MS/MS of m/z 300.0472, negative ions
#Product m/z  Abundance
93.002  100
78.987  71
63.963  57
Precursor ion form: [M-H]-
Formulas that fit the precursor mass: C13H16ClNO3S (+1.8 ppm), C11H18ClF2NS2 (+2.5 ppm), C11H7N7O4 (-4.9 ppm), C19H11NOS (-5.5 ppm); 51 CHNOPSFCl formulas within 10 ppm
Predicted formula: C13H16ClNO3S
Fragment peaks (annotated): 93.002 C2H5O2S-, 78.987 CH3O2S-, 63.963 O2S-
Putative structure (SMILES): C(CNC(=O)C1(c2cccc(Cl)c2)CC1)S(C)(=O)=O
Which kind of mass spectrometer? Bruker timsTOF Pro 2
Which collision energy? 40 eV
Collision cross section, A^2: 167.8
